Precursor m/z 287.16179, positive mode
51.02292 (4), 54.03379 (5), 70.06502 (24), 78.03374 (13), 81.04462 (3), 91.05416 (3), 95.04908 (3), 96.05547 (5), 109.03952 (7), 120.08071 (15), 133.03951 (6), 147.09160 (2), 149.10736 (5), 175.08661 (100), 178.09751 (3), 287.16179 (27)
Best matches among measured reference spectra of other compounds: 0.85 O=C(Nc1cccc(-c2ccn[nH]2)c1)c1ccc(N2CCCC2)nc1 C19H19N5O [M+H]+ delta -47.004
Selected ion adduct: [M+H]+
Which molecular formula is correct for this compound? C14H18N6O
Best-matching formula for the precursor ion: C14H19N6O+
Main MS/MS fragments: 175.08661 C10H11N2O+, 133.03951 C7H5N2O+, 96.05547 C4H6N3+, 78.03374 C5H4N+, 70.06502 C4H8N+
List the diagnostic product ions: 70.06502 = pyrrolinium (proline/pyrrolidine immonium)
Deduced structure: Cn1ncc(CNC(=O)c2ccc(N3CCCC3)nc2)n1
Instrument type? Orbitrap ID-X, MSn scans merged into one pseudo-MS2
Which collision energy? stepped or merged NCE 20/30/40/45/60
